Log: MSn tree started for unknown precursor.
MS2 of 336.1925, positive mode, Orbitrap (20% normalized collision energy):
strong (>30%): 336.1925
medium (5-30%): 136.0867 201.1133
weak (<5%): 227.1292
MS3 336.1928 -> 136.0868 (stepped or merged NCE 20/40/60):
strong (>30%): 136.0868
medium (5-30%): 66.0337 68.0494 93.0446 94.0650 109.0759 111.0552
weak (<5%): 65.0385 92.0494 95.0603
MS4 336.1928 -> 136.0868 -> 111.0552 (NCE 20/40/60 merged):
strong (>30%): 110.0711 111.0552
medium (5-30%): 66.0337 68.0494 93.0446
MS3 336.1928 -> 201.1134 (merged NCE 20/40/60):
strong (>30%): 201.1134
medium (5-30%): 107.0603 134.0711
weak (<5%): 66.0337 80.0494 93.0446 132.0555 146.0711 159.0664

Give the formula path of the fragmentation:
C18H22N7+ -(C11H12N4)-> C7H10N3+
C18H22N7+ -(C7H9N3)-> C11H13N4+
Give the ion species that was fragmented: [M+H]+. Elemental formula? C18H21N7. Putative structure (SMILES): Cc1ccnc(N2CCN(c3nccn4nc(C5CC5)cc34)CC2)n1.
